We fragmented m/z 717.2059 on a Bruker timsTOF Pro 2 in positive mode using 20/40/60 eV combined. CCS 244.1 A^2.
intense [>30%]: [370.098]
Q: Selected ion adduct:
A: [2M+Na]+
Q: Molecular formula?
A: C17H15F2N3O3
Q: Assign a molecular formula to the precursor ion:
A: C34H30F4N6NaO6+
